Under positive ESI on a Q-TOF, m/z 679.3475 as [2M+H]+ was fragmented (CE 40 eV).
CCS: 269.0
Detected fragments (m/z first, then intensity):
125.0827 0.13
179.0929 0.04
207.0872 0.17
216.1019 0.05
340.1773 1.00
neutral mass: 339.1695
formula: C18H21N5O2
fragments: 340.1773 C18H22N5O2+, 216.1019 C13H14NO2+, 207.0872 C9H11N4O2+, 179.0929 C8H11N4O+, 125.0827 C5H9N4+
smiles: CCc1ccccc1N1CC(C(=O)N2CCCn3ncnc32)CC1=O
name: 1-(2-ethylphenyl)-4-{4H,5H,6H,7H-[1,2,4]triazolo[1,5-a]pyrimidine-4-carbonyl}pyrrolidin-2-one
